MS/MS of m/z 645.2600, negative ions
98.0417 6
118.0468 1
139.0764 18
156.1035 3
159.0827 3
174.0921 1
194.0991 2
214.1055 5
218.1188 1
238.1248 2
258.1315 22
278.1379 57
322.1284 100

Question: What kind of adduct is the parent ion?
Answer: [2M-H]-
Question: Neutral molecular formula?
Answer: C14H20F3NO4
Question: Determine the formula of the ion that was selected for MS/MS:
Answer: C28H39F6N2O8-
Question: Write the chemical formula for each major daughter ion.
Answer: 278.1379 C13H19F3NO2-; 258.1315 C13H18F2NO2-; 156.1035 C8H14NO2-; 139.0764 C8H11O2-
Question: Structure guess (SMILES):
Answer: C1(C)OC(C)C(C)C1C(=O)N1CCC(C(=O)O)(C(F)(F)F)C1
Question: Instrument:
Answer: Bruker timsTOF Pro 2
Question: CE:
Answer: 20/40/60 eV combined
Question: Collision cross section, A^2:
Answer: 239.2
